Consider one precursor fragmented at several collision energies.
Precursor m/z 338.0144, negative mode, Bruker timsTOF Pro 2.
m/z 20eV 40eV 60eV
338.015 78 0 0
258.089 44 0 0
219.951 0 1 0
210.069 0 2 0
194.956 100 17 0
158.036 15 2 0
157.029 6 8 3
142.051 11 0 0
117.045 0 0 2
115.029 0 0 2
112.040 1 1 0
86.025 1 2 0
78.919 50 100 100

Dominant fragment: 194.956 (C7H4BrN2-) at low energy, 78.919 (Br-) at high energy.
adduct	[M-H]-
fragments	258.089 C13H12N3O3-, 194.956 C7H4BrN2-, 158.036 C8H4N3O-, 142.051 C6H8NO3-, 78.919 Br-
formula	C13H14BrN3O3
smiles	C1OCCC(NC(=O)c2cnn3cccc(Br)c23)C1O
